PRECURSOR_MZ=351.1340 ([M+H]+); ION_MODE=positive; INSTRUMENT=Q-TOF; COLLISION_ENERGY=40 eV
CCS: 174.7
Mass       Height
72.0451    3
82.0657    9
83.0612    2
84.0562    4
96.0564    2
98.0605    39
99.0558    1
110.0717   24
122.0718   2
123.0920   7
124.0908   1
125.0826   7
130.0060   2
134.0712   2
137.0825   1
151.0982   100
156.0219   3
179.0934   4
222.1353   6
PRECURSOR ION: C15H20ClN6O2+
FORMULA: C15H19ClN6O2
SMILES: Cc1nnc2n1CC(C(=O)NCCOc1ncccc1Cl)N(C)C2
